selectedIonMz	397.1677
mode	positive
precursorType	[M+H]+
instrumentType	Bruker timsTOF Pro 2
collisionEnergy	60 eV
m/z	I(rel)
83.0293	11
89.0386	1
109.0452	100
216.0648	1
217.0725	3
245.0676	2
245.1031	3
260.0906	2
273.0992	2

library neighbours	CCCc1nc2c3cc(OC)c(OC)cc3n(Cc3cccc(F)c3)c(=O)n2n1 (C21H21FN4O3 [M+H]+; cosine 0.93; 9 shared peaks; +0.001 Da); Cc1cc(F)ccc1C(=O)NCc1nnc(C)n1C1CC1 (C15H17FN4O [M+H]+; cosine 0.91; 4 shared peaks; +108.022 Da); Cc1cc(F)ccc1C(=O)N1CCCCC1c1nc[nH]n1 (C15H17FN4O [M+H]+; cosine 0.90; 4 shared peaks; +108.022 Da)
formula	C21H21FN4O3
precursor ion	C21H22FN4O3+
fragments	217.0725 C10H9N4O2+; 109.0452 C7H6F+
smiles	COc1cc2c(cc1OC)n(Cc1ccccc1F)c(=O)n1nc(CCC)nc21
